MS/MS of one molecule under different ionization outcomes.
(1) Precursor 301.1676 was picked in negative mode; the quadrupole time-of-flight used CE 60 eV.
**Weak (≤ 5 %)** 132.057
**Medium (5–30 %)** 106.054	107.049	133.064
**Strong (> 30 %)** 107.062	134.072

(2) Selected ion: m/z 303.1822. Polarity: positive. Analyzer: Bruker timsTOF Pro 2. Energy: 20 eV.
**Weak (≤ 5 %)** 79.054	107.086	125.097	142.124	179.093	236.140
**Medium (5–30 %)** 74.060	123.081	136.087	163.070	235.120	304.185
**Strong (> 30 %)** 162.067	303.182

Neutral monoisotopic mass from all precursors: 302.1749 from 301.1676 as [M-H]-, 302.1749 from 303.1822 as [M+H]+.
{"formula": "C16H22N4O2", "fragments": "from the [M-H]- precursor, 134.072 C7H8N3-; 133.064 C9H9O-; 107.062 C6H7N2-; 107.049 C7H7O-; 106.054 C6H6N2-", "smiles": "O=C(Nc1cnc(C2CC2)nc1)NC1CCOC(C2CC2)C1"}
